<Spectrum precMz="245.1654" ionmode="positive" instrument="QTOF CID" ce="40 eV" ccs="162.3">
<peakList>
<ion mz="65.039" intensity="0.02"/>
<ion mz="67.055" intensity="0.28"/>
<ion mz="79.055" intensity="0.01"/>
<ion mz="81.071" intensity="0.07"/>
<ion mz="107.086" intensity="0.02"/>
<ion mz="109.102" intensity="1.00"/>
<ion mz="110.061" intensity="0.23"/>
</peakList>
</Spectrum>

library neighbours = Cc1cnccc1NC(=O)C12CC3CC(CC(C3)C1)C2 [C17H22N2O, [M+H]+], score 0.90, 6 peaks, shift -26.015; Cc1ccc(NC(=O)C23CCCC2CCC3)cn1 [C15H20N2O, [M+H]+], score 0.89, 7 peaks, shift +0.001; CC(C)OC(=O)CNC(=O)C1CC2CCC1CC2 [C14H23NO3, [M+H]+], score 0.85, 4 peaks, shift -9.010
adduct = [M+H]+
neutral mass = 244.1576
formula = C15H20N2O
fragments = 110.061 C6H8NO+; 109.102 C8H13+; 81.071 C6H9+; 67.055 C5H7+
smiles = Cc1cnccc1NC(=O)C12CCCC1CCC2
